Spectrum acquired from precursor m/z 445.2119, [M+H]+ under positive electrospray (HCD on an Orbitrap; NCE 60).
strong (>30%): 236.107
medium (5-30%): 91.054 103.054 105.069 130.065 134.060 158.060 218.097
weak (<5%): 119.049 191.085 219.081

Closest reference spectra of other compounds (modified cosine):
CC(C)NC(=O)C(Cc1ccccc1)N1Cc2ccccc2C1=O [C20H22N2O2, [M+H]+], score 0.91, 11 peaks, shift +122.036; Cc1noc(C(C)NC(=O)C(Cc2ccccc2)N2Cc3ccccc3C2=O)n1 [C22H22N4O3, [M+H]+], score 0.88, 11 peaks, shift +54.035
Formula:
C27H28N2O4
Can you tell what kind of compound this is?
Organic acids and derivatives > Carboxylic acids and derivatives
Give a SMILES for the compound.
COc1ccc(CCNC(=O)C(Cc2ccccc2)N2Cc3ccccc3C2=O)cc1OC
